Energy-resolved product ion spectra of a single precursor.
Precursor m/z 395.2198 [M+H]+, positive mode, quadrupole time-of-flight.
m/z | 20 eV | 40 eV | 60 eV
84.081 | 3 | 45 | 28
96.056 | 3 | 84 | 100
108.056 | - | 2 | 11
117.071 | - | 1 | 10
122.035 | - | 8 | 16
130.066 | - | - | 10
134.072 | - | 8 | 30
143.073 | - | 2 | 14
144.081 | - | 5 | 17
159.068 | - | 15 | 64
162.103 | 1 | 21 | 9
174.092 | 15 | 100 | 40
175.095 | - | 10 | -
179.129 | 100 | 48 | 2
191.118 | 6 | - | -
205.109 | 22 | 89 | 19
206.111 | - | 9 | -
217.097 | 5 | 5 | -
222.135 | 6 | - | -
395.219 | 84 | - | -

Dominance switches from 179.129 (C9H15N4+) to 96.056 (C4H6N3+) across the collision energy range.
fragments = 205.109 C10H13N4O+, 179.129 C9H15N4+, 174.092 C11H12NO+, 162.103 C9H12N3+, 159.068 C8H7N4+, 144.081 C10H10N+, 143.073 C10H9N+, 134.072 C7H8N3+
formula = C21H26N6O2
smiles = COc1cccc2[nH]cc(CCNC(=O)N3CCC(Nc4cccnn4)CC3)c12
